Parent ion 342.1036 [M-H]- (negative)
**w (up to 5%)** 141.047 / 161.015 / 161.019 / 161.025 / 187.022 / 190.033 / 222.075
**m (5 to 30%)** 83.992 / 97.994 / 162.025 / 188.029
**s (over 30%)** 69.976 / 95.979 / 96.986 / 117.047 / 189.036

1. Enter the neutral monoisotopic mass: 343.1103
2. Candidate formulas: C24H13N3 (-0.2 ppm), C17H23Cl2NO2 (+0.9 ppm), C16H17N5O2S (+1.7 ppm); 71 CHNOPSFCl formulas within 10 ppm
3. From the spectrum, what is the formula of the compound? C16H17N5O2S
4. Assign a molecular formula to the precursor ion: C16H16N5O2S-
5. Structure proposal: CSc1cnn(-c2ccccc2)c1NC(=O)NCc1ncoc1C
6. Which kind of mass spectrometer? Bruker timsTOF Pro 2
7. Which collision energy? 60 eV
8. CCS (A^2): 178.3
